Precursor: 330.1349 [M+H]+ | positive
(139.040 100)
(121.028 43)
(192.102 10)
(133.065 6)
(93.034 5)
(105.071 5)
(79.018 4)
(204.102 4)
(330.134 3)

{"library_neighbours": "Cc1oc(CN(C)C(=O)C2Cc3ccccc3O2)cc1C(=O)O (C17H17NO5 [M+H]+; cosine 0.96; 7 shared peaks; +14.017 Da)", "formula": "C18H19NO5", "fragments": "192.102 C11H14NO2+; 139.040 C7H7O3+; 121.028 C7H5O2+", "name": "5-{[1-(3,4-dihydro-2H-1-benzopyran-3-yl)-N-methylformamido]methyl}-2-methylfuran-3-carboxylic acid", "smiles": "Cc1oc(CN(C)C(=O)C2COc3ccccc3C2)cc1C(=O)O", "instrument": "Bruker timsTOF Pro 2", "collision_energy": "stepped 20/40/60 eV", "ccs": "178.0"}
